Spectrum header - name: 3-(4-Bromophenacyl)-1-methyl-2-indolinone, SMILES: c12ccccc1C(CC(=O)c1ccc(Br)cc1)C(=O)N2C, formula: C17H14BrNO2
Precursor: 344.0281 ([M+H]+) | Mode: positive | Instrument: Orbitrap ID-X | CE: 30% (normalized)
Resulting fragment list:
LARGE (over 30%):
160.0755 [C10H10NO+]; 146.0598 [C9H8NO+]
MEDIUM (5 to 30%):
344.0272 [C17H15BrNO2+]; 326.0171 [C17H13BrNO+]; 298.0224 [C16H13BrN+]; 182.9439 [C7H4BrO+]
SMALL (up to 5%):
247.0989 [C17H13NO+]
